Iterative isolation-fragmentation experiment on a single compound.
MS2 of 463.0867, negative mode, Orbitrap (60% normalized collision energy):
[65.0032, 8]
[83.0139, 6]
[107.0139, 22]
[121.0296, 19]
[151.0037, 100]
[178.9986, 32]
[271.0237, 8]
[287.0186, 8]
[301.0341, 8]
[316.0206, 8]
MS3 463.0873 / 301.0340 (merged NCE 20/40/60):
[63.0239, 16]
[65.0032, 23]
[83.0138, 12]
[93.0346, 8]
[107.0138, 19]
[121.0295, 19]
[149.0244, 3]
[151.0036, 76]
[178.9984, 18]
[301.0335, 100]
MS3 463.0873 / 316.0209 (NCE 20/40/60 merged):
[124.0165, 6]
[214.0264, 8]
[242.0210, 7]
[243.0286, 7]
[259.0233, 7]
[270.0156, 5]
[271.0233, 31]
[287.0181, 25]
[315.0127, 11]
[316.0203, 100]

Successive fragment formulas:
C21H19O12-, minus C6H10O5 gives C15H9O7-
- State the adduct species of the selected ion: [M-H]-
- Based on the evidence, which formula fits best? C21H20O12
- Structure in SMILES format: O=c1c(O)c(-c2ccc(O)c(OC3OC(CO)C(O)C(O)C3O)c2)oc2cc(O)cc(O)c12
- Putative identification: quercetin-3'-glucoside
